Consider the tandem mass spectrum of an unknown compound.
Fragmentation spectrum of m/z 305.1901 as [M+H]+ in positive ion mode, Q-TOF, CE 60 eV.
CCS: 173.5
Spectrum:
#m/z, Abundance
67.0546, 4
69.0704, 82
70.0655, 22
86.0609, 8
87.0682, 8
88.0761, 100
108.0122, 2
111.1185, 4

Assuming [M+H]+, what neutral mass results? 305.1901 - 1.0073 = 304.1828 Da.
formula_candidates=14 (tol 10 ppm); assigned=C14H28N2O3S; error=+2.5 ppm; rdbe=2
Assign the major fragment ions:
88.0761 C4H10NO+, loss of C10H19NO2S
87.0682 C4H9NO+, loss of C10H20NO2S
86.0609 C4H8NO+, loss of C10H21NO2S
70.0655 C4H8N+, loss of C10H21NO3S
69.0704 C5H9+, loss of C9H20N2O3S
Possible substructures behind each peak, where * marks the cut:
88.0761 *N1CCOCC1
87.0682 *N1CCOCC1
86.0609 *N1CCOCC1
Best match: CC1CCCC(NCCS(=O)(=O)N2CCOCC2)C1C [C14H28N2O3S]
